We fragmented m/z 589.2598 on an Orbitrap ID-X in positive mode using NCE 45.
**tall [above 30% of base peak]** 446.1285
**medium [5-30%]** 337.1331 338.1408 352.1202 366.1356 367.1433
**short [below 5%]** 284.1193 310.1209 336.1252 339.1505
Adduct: [M+H]+
Neutral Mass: 588.2530
Precursor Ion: C28H38FN6O5S+
Fragments: 366.1356 C19H17FN5O2+, 352.1202 C18H15FN5O2+, 338.1408 C18H17FN5O+
Formula: C28H37FN6O5S
Rdbe: 13
Class: Organoheterocyclic compounds > Diazines > Pyrimidines and pyrimidine derivatives
Groups: alcohol; methoxy; tertiary amine; aniline nitrogen; sulfonamide; benzene ring; pyridine
Smiles: COc1ncc(-c2nc(N3CCOCC3)nc3c(CN4CCC(C(C)(C)O)CC4)cc(F)cc23)cc1NS(C)(=O)=O
Name: linperlisib
